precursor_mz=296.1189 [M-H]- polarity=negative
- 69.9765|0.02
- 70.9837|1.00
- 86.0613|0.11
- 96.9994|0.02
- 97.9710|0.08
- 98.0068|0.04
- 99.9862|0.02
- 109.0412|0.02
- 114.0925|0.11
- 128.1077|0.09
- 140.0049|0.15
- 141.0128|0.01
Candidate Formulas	C13H25Cl2NO2 (-0.2 ppm), C12H19N5O2S (+0.8 ppm), C17H16FN3O (-5.3 ppm), C13H20N3O3P (+6.6 ppm); 26 CHNOPSFCl formulas within 10 ppm
Formula	C12H19N5O2S
Precursor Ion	C12H18N5O2S-
Groups	amide, urea
Smiles	CC(C)C(=O)N1CCCN(C(=O)Nc2cnns2)CC1
Instrument	Bruker timsTOF Pro 2
Collision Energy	40 eV
Ccs	170.4
